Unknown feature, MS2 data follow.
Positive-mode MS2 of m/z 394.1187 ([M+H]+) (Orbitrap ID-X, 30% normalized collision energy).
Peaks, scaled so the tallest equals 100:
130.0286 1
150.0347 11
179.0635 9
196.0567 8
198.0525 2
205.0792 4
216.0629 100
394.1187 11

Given [M+H]+, one obtains M = 394.1187 - 1.0073 = 393.1114 Da.
Exam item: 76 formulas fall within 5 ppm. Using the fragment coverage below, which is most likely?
C16H16F5N3O3 +0.6 ppm, 100%
C14H13F2N9O3 +1.2 ppm, 100%
C19H18F3N3OS -2.1 ppm, 100%
The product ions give C19H18F3N3OS and C16H16F5N3O3 the same support; formula: C19H18F3N3OS (-2.1 ppm, RDBE 11).
Interpreting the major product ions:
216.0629 C10H9F3NO+, loss of C9H10N2S
205.0792 C11H13N2S+, loss of C8H6F3NO
196.0567 C10H8F2NO+, loss of C9H11FN2S
179.0635 C9H11N2S+, loss of C10H8F3NO
150.0347 C8H5FNO+, loss of C11H14F2N2S
Candidate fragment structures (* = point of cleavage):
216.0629 *CCNC(=O)c1ccccc1C(F)(F)F
205.0792 *CCn1nc(C)c(-c2cccs2)c1C
179.0635 *n1nc(C)c(-c2cccs2)c1C
Hence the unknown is Cc1nn(CCNC(=O)c2ccccc2C(F)(F)F)c(C)c1-c1cccs1, corresponding to C19H18F3N3OS.
